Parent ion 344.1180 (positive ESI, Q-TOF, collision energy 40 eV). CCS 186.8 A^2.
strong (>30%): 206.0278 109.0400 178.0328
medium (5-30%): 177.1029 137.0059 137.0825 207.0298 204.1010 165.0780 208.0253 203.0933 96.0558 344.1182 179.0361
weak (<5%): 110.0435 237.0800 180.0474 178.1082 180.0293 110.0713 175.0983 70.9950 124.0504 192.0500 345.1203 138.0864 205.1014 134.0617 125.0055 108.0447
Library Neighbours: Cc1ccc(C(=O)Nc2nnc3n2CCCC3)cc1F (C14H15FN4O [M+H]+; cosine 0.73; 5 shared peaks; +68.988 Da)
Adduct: [M+H]+
Formula: C16H17N5O2S
Fragments: 206.0278 C10H8NO2S+, 180.0474 C9H10NOS+, 178.0328 C9H8NOS+, 165.0780 C7H9N4O+, 137.0825 C6H9N4+, 96.0558 C4H6N3+
Rdbe: 11
Groups: amide; furan; thiazole
Smiles: Cc1ccc(-c2nc(C)c(C(=O)N3CCn4c(C)nnc4C3)s2)o1
